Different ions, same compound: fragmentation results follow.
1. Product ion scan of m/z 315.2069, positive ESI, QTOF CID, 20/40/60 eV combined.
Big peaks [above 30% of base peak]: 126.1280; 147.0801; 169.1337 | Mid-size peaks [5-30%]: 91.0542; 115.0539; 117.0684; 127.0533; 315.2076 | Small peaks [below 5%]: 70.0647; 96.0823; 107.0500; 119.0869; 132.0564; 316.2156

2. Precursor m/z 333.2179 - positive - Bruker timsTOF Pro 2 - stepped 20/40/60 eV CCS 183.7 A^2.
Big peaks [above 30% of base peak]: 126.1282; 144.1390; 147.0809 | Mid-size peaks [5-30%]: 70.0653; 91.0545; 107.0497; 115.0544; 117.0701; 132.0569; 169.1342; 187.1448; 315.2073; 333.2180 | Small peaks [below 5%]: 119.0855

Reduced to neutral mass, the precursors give 332.2102 from 315.2069 as [M+H-H2O]+; 332.2106 from 333.2179 as [M+H]+.
{"formula": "C19H28N2O3", "fragments": "from the [M+H]+ precursor, 169.1342 C9H17N2O+; 147.0809 C10H11O+; 144.1390 C8H18NO+; 126.1282 C8H16N+; 91.0545 C7H7+", "name": "N-(4-methoxy-2,3-dihydro-1H-inden-1-yl)-2,2,6,6-tetramethylmorpholine-4-carboxamide", "smiles": "COc1cccc2c1CCC2NC(=O)N1CC(C)(C)OC(C)(C)C1"}
